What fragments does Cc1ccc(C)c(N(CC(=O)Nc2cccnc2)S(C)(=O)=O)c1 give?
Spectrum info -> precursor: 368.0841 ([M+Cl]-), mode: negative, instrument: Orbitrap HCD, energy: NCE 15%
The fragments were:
{"mz": [78.9851,238.0526,254.1281,332.1051], "intensity": [6,7,66,100]}
